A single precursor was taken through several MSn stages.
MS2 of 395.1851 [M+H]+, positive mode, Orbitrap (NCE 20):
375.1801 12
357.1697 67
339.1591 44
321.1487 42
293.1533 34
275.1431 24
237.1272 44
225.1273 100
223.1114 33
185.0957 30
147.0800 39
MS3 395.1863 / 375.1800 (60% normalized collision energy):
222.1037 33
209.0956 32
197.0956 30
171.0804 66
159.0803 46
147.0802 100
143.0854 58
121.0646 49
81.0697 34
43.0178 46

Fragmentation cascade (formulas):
C21H28FO6+, minus FH gives C21H27O6+
{"formula": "C21H27FO6", "smiles": "C1C2C3CCC4=CC(=O)C=CC4(C)C3(F)C(O)CC2(C)C(O)(C(=O)CO)C1O", "name": "triamcinolone"}
